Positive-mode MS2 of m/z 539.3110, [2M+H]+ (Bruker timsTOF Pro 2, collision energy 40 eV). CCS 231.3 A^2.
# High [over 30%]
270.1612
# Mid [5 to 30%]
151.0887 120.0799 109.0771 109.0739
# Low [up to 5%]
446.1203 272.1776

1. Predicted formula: C16H19N3O
2. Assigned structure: n1[nH]c(C)c(CCC(=O)N2CCc3ccccc32)c1C
3. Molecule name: 1-(2,3-dihydro-1H-indol-1-yl)-3-(3,5-dimethyl-1H-pyrazol-4-yl)propan-1-one
